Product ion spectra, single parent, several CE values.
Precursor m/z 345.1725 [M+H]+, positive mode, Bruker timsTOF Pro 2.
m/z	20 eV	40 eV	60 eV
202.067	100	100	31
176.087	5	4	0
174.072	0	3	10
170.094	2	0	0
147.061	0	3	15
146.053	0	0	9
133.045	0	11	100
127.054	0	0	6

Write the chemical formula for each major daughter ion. 202.067 C12H9FNO+; 174.072 C11H9FN+. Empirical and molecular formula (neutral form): C18H21FN4O2. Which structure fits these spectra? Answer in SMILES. Cn1c(C(=O)NC2CCN(C(N)=O)CC2)ccc1-c1ccc(F)cc1.
